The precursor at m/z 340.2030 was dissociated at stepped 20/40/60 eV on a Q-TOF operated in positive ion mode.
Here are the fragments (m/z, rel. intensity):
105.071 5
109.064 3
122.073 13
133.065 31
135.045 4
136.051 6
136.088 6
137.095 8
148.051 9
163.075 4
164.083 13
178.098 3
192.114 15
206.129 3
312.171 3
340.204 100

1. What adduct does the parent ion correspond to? [M+H]+
2. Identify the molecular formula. C20H25N3O2
3. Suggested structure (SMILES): CCN(CC)c1ccc(NC(=O)CC2OCCc3ccccc32)cn1
